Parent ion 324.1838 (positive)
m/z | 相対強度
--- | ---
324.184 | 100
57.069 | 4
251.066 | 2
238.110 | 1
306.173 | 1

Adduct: [M+H]+
Formula: C17H26ClN3O
Fragments: 57.069 C4H9+
Groups: amide, tertiary amine, aniline nitrogen, benzene ring, piperazine, aryl chloride
Name: N-[3-chloro-2-(4-ethylpiperazin-1-yl)phenyl]-2,2-dimethylpropanamide
Smiles: CCN1CCN(c2c(Cl)cccc2NC(=O)C(C)(C)C)CC1
Instrument: Orbitrap ID-X
Collision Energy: NCE 20%
